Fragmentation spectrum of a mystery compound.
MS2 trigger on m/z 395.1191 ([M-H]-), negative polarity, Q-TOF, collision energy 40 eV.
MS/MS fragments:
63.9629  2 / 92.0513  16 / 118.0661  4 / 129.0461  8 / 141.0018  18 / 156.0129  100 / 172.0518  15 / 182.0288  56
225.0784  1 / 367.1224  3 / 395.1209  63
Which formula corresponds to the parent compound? C20H20N4O3S
What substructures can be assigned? amide; sulfonamide; benzene ring; piperidine
Best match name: N-[1-(quinoxaline-6-carbonyl)piperidin-4-yl]benzenesulfonamide
Putative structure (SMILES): O=C(c1ccc2nccnc2c1)N1CCC(NS(=O)(=O)c2ccccc2)CC1
